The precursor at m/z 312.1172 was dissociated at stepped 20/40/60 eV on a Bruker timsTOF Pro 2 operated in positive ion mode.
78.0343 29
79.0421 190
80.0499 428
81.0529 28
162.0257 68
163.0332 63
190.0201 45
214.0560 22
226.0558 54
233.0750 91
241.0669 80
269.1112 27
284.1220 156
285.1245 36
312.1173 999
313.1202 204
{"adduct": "[M+H]+", "formula": "C17H17N3OS", "name": "N-(6-butyl-1,3-benzothiazol-2-yl)pyridine-4-carboxamide", "smiles": "CCCCc1ccc2nc(NC(=O)c3ccncc3)sc2c1"}
